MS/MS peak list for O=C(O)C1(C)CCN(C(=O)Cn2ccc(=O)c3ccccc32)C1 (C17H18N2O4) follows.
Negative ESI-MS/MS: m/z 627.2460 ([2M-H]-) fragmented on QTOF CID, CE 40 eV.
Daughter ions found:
tall: 313.1197 [C17H17N2O4-]. medium: 269.1294 [C16H17N2O2-], 184.0402 [C11H6NO2-], 158.0612 [C10H8NO-]. short: 283.1089 [C16H15N2O3-], 128.0714 [C6H10NO2-].
Ion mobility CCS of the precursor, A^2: 245.6
